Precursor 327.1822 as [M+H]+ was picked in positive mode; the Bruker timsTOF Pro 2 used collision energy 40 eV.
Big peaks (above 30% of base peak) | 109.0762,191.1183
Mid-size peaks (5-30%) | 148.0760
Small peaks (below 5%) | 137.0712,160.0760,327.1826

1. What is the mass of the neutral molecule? 326.1743
2. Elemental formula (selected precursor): C18H23N4O2+
3. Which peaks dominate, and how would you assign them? 191.1183 C11H15N2O+; 148.0760 C9H10NO+; 109.0762 C6H9N2+
4. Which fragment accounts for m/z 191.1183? C11H15N2O+
5. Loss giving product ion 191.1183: C7H8N2O
6. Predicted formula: C18H22N4O2
7. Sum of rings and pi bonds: 10
8. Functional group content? amide, pyridine, piperidine, pyrazole
9. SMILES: CC(C(=O)N1CC2CC(C1)c1cccc(=O)n1C2)c1cnn(C)c1
